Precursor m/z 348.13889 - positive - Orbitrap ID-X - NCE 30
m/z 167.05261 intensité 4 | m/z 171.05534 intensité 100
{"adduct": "[M+H]+", "neutral_mass": "347.1304", "candidate_formulas": "C11H27Cl2N5OS (+0.8 ppm), C10H27ClN5O2PS (+1.3 ppm), C10H21N9OS2 (+1.6 ppm), C13H20F2N5O2P (-1.9 ppm), C17H21N3O3S (+3.6 ppm); 34 CHNOPSFCl formulas within 5 ppm", "formula": "C17H21N3O3S", "smiles": "CS(=O)(=O)C1CCCN(C(=O)c2cnn(-c3ccccc3)c2)CC1"}
